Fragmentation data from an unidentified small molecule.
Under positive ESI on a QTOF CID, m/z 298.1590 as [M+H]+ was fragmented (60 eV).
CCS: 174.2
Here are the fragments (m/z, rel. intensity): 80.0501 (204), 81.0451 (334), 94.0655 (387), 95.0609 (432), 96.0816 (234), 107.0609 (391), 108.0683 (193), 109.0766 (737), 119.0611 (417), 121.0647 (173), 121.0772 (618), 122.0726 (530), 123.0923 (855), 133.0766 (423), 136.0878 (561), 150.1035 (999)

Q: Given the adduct [M+H]+, what is the neutral mass? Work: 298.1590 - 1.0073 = 297.1517 Da.
Candidates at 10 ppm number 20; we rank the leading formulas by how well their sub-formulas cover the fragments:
C12H17F2N7 +1.3 ppm, 100%
C14H23N3O2S +2.1 ppm, 100%
C15H24NO3P +7.9 ppm, 100%
Explained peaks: C14H23N3O2S ties C12H17F2N7. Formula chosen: C14H23N3O2S (+2.1 ppm, RDBE 5).
Main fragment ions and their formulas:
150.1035 C8H12N3+, loss of C6H12O2S
136.0878 C7H10N3+, loss of C7H14O2S
123.0923 C7H11N2+, loss of C7H13NO2S
122.0726 C6H8N3+, loss of C8H16O2S
121.0772 C7H9N2+, loss of C7H15NO2S
109.0766 C6H9N2+, loss of C8H15NO2S
95.0609 C5H7N2+, loss of C9H17NO2S
Fragment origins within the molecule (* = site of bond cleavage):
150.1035 *N1CCCc2c(cnn2C)C1
136.0878 *N1CCCc2c(cnn2*)C1
We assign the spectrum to 5-(2-cyclobutylethanesulfonyl)-1-methyl-1H,4H,5H,6H,7H,8H-pyrazolo[4,3-c]azepine, formula C14H23N3O2S, SMILES Cn1ncc2c1CCCN(S(=O)(=O)CCC1CCC1)C2.
